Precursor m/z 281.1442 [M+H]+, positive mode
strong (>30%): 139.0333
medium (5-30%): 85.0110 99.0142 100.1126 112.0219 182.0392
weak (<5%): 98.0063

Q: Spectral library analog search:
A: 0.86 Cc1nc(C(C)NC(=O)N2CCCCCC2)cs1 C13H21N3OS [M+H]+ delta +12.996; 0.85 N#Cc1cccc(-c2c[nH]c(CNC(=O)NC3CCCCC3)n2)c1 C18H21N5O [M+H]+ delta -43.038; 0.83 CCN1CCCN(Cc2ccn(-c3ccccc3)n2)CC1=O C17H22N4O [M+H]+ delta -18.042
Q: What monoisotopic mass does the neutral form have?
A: 280.1358
Q: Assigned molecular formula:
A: C13H20N4OS
Q: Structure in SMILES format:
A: CCC1(C)CN(C(=O)NCc2nnc(C3CC3)s2)C1
Q: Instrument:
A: Bruker timsTOF Pro 2
Q: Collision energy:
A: 40 eV
